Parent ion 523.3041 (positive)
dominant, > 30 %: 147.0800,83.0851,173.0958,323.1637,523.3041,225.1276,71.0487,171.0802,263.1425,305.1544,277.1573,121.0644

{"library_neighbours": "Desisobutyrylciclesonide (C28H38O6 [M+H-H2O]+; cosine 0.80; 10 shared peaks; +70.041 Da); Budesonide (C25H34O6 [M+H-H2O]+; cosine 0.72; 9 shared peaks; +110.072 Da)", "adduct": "[M+H-H2O]+", "formula": "C32H44O7", "smiles": "C1CCCCC1C1OC2CC3C4CCC5=CC(=O)C=CC5(C)C4C(O)CC3(C)C2(C(=O)COC(=O)C(C)C)O1", "name": "Ciclesonide", "instrument": "Orbitrap ID-X", "collision_energy": "NCE 20/30/60 merged"}
